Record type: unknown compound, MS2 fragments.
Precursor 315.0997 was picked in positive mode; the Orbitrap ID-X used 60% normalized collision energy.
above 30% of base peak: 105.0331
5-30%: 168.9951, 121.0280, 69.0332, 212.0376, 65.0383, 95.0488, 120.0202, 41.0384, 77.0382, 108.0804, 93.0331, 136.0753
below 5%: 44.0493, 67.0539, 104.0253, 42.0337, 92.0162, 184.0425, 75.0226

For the [M+H]+ case the neutral comes to 315.0997 - 1.0073 = 314.0924 Da.
Tolerance 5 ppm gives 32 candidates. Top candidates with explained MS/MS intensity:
C14H11FN6O2 -1.0 ppm, 88%
C13H18N2O5S -3.9 ppm, 96%
C9H14N8O3S +4.7 ppm, 96%
The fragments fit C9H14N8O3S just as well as C13H18N2O5S, but the true formula is C13H18N2O5S (-3.9 ppm, RDBE 6).
Assign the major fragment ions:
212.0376 C9H10NO3S+, loss of C4H9NO2
168.9951 C7H5O3S+, loss of C6H14N2O2
108.0804 C7H10N+, loss of C6H9NO5S
105.0331 C7H5O+, loss of C6H14N2O4S; benzoyl
77.0382 C6H5+, loss of C7H14N2O5S; phenyl
69.0332 C4H5O+, loss of C9H14N2O4S
41.0384 C3H5+, loss of C10H14N2O5S
Structural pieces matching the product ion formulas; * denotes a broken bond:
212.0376 *C(=O)c1cccc(S(=O)(=O)N(C)C)c1
168.9951 *C(=O)c1cccc(S(*)(=O)=O)c1
105.0331 *C(=O)c1cccc(*)c1
77.0382 *c1cccc(*)c1
The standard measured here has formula C13H18N2O5S and structure CC(CNC(=O)c1cccc(S(=O)(=O)N(C)C)c1)C(=O)O.
